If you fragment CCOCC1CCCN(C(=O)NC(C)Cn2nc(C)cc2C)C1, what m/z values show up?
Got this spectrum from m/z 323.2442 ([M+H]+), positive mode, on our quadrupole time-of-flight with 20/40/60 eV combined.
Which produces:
strong, > 30 %: [137.1080 [C8H13N2+]	144.1390 [C8H18NO+]	180.1142 [C9H14N3O+]]
medium, 5–30 %: [97.0764 [C5H9N2+]	98.0966 [C6H12N+]	227.1762 [C12H23N2O2+]]
weak, ≤ 5 %: [84.0446 [C4H6NO+]	95.0606 [C5H7N2+]	96.0811 [C6H10N+]	109.0768 [C6H9N2+]	323.2451 [C17H31N4O2+]]
CCS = 178.6
